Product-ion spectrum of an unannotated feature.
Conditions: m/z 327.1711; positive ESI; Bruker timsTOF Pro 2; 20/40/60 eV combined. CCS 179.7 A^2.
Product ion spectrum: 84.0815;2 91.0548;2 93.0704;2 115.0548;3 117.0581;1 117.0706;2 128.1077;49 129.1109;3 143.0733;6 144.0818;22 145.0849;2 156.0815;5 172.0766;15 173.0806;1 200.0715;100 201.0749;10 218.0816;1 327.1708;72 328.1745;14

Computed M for [M+NH4]+: 327.1711 - 18.0338 = 309.1373
Formula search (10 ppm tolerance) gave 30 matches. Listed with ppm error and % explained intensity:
C10H21FN5O3P +2.2 ppm, 86%
C19H19NO3 +2.5 ppm, 87%
C10H24N5O2PS -5.0 ppm, 87%
Fragment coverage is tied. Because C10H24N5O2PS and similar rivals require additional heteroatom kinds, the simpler C19H19NO3 is chosen (+2.5 ppm; RDBE 11).
Assign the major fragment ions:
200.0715 C12H10NO2+, loss of C7H13NO
172.0766 C11H10NO+, loss of C8H13NO2
156.0815 C11H10N+, loss of C8H13NO3
144.0818 C10H10N+, loss of C9H13NO3
143.0733 C10H9N+, loss of C9H14NO3
115.0548 C9H7+, loss of C10H16N2O3
Identity: 2-{[(3-methylphenyl)carbamoyl]methyl}-2,3-dihydro-1H-indene-2-carboxylic acid, C19H19NO3, structure Cc1cccc(NC(=O)CC2(C(=O)O)Cc3ccccc3C2)c1.
